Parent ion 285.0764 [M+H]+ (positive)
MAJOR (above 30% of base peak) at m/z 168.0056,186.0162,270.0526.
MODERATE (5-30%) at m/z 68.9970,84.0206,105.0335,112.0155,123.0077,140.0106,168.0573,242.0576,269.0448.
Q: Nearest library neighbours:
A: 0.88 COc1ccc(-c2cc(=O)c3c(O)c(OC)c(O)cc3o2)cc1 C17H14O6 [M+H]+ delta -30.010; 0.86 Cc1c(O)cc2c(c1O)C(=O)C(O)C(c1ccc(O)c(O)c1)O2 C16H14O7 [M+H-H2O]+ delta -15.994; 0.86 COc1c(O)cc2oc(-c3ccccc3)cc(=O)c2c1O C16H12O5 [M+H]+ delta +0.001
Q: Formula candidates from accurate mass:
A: C9H12N6O3S (-0.1 ppm), C9H18ClN2O4P (-0.5 ppm), C13H13FO6 (-1.7 ppm), C16H12O5 (+2.3 ppm); 20 CHNOPSFCl formulas within 5 ppm
Q: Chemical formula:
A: C16H12O5
Q: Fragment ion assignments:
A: 270.0526 C15H10O5+, 269.0448 C15H9O5+, 242.0576 C14H10O4+
Q: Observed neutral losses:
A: CH3 (a methyl radical) to 270.0526
Q: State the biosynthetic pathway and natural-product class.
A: Shikimates and Phenylpropanoids > Flavonoids > Flavones
Q: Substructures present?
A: phenol, methoxy, benzene ring
Q: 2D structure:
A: COc1cc2oc(-c3ccccc3)cc(=O)c2c(O)c1O
Q: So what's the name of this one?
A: Negletein
Q: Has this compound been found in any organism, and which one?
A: Desmos cochinchinensis, Desmos dumosus, among others
Q: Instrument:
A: Orbitrap ID-X
Q: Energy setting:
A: 60% (normalized)
